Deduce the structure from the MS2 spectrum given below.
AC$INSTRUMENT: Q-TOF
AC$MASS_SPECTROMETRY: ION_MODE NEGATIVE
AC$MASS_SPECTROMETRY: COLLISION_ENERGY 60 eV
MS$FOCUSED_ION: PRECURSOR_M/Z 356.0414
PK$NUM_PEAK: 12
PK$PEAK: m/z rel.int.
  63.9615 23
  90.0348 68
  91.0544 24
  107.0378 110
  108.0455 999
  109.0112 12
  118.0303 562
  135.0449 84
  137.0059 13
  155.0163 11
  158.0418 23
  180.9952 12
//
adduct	[M-H]-
neutral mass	357.0482
formula	C15H13F2NO5S
smiles	Cc1ccc(C(=O)O)cc1S(=O)(=O)Nc1ccccc1OC(F)F
